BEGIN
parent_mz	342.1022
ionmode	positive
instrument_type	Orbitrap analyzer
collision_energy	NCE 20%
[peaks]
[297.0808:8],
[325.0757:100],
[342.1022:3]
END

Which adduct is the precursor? [M+H]+
Proposed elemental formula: C16H15N5O2S
Which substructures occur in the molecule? amide; methoxy; thioether; benzene ring; pyrazole
Connectivity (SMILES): c1(-c2ccnn2-c2ccc(SCC(N)=O)nn2)ccc(OC)cc1
